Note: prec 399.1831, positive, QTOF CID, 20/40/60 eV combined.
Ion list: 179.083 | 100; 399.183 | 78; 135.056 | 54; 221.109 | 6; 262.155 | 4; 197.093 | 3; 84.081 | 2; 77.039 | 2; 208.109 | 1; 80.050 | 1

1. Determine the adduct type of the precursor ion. [M+H]+
2. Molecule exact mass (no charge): 398.1754
3. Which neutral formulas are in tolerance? C21H23FN4O3 (+1.0 ppm), C11H24F2N10O2S (-3.6 ppm), C19H31N2O3PS (-8.7 ppm); 103 CHNOPSFCl formulas within 10 ppm
4. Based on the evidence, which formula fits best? C21H23FN4O3
5. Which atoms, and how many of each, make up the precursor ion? C21H24FN4O3+
6. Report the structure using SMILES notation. CC1Cc2c(C(=O)N3CCC(Oc4ccc(C#N)cc4F)CC3)n[nH]c2C(C)O1
